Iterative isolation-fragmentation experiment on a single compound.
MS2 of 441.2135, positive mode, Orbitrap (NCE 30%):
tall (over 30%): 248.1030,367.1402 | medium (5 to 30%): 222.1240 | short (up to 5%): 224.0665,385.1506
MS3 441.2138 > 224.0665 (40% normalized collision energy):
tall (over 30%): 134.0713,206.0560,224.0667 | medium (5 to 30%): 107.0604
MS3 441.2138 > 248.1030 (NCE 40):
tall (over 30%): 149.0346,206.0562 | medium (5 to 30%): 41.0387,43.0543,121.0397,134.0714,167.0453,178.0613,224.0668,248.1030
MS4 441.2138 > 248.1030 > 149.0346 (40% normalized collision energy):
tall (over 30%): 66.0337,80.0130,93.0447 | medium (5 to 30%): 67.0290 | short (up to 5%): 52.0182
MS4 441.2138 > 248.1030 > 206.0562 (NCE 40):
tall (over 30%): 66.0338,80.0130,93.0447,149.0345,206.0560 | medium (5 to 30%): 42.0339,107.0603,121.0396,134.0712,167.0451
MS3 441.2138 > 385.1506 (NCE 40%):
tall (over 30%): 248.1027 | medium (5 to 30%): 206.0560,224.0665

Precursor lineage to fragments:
C23H29N4O5+ -(C11H15NO2)-> C12H14N3O3+ -(C3H6)-> C9H8N3O3+
C23H29N4O5+ -(C4H8)-> C19H21N4O5+
1. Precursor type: [M+H]+
2. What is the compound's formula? C23H28N4O5
3. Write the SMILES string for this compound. CCCCOC(=O)c1ccc(NC(=O)c2cc3c(=O)n(C)c(=O)n(C)c3n2CCC)cc1
